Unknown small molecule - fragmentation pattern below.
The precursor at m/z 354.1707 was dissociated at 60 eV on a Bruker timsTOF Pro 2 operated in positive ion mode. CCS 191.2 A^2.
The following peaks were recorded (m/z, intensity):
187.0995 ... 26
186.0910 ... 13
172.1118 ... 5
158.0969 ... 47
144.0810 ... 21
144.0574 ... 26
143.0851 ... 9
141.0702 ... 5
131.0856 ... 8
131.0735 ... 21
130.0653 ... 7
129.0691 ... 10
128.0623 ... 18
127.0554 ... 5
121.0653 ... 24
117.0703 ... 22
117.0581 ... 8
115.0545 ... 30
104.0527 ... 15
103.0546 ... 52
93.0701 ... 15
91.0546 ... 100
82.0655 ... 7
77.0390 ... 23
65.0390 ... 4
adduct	[M+H]+
formula	C21H23NO4
smiles	Cc1ccc(OCC(=O)N2CCC(C(=O)O)(c3ccccc3)CC2)cc1
name	1-[2-(4-methylphenoxy)acetyl]-4-phenylpiperidine-4-carboxylic acid
